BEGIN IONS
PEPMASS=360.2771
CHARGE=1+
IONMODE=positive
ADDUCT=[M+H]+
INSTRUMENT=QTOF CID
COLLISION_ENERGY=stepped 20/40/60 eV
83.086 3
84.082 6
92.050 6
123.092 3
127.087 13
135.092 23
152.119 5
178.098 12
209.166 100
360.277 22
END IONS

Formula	C20H33N5O
Smiles	CN(C)c1ncccc1CNC(=O)NC1CCN(C2CCCCC2)CC1
